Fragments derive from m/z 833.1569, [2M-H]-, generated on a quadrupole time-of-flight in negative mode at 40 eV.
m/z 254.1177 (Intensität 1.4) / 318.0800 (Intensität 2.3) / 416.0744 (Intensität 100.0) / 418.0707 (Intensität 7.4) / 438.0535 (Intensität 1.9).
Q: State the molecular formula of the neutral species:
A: C19H19N3O4S2
Q: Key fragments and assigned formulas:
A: 416.0744 C19H18N3O4S2-
